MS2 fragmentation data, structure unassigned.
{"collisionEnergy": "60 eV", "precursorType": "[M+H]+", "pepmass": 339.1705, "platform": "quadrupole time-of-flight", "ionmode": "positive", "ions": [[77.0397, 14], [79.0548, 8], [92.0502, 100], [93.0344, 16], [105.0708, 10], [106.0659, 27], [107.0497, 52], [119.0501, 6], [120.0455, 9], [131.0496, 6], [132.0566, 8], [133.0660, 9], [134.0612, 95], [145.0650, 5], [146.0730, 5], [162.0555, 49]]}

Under [M+H]+, neutral M equals 339.1705 - 1.0073 = 338.1632 Da.
Of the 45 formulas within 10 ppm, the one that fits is C20H22N2O3 (+0.5 ppm, RDBE 11).
Candidate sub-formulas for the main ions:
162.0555 C9H8NO2+, loss of C11H15NO
134.0612 C8H8NO+, loss of C12H15NO2
107.0497 C7H7O+, loss of C13H16N2O2
106.0659 C7H8N+, loss of C13H15NO3
93.0344 C6H5O+, loss of C14H18N2O2
92.0502 C6H6N+, loss of C14H17NO3
77.0397 C6H5+, loss of C14H18N2O3; phenyl
Q: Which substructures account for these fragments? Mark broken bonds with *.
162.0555 *C(=O)c1cccc(NC(C)=O)c1
134.0612 *c1cccc(NC(C)=O)c1
107.0497 *C(*)c1ccc(O)cc1
93.0344 *c1ccc(O)cc1
This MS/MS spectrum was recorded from c1(C(=O)N2CCC(c3ccc(O)cc3)CC2)cccc(NC(C)=O)c1, which has the formula C20H22N2O3.
